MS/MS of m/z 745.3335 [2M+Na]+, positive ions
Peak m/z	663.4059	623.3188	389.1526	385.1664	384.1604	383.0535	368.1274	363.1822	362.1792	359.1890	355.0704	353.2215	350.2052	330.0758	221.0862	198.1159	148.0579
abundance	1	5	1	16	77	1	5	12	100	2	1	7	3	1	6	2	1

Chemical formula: C20H27NO3S. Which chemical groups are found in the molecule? amide; sulfone; benzene ring; piperidine. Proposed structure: C1CC1(C(=O)N1CCCC2(CCCCc3ccccc32)C1)S(C)(=O)=O. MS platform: Bruker timsTOF Pro 2. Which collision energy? 20/40/60 eV combined. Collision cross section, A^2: 250.7.
